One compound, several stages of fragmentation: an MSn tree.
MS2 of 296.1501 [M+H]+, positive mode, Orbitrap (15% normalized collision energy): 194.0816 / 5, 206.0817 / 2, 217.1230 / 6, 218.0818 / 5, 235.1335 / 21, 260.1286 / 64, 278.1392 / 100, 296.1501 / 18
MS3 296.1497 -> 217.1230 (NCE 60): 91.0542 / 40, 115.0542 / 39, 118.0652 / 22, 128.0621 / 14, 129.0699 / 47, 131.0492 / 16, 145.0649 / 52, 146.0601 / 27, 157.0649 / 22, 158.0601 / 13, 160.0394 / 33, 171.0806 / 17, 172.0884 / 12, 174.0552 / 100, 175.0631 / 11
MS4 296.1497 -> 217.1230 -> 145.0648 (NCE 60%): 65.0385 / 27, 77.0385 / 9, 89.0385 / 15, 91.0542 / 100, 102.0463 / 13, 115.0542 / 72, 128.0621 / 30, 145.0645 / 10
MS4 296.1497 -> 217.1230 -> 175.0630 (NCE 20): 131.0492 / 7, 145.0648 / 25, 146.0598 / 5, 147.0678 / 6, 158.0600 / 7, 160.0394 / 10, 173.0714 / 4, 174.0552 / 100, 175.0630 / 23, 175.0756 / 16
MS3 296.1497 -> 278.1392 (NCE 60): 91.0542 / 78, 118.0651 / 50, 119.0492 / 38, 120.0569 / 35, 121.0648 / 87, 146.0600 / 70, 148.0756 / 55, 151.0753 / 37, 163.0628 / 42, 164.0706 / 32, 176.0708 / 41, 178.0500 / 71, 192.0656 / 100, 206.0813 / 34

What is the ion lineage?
C15H22NO5+ -(CH5NO3)-> C14H17O2+ -(C4H8O)-> C10H9O+
C15H22NO5+ -(H2O)-> C15H20NO4+
Q: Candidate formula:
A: C15H21NO5
Q: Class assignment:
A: Isoindoles and derivatives / Isoindoles
Q: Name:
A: Arcopiniol C
Q: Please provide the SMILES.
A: N1Cc2c(cc(OCC(O)C(C)(C)O)c(C)c2OC)C1=O
